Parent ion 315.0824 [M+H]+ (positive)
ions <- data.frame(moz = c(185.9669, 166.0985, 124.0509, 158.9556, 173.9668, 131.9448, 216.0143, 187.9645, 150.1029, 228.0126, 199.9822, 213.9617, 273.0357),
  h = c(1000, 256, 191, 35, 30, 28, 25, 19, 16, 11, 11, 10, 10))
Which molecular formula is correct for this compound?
C12H19BrN4O
Major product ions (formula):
185.9669 C5H5BrN3+, 173.9668 C4H5BrN3+, 158.9556 C4H4BrN2+
Deduced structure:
CCCNC(=O)CN(CCC)c1ncncc1Br
Instrument:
Bruker timsTOF Pro 2
CE:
40 eV
